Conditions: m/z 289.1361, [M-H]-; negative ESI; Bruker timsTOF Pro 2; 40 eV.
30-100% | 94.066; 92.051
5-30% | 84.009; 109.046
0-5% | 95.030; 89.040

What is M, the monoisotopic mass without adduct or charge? 290.1431
Report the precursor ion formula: C16H18FN2O2-
MS2 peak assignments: 109.046 C7H6F-, 95.030 C6H4F-, 94.066 C6H8N-, 92.051 C6H6N-, 84.009 C3H2NO2-
Give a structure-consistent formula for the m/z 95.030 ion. C6H4F-
Loss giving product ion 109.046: C9H12N2O2
What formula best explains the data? C16H19FN2O2
Index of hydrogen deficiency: 8
Groups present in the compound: amide; alcohol; nitrile; benzene ring; aryl fluoride
Annotated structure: N#CC1(C(=O)NC(CO)Cc2ccc(F)cc2)CCCC1
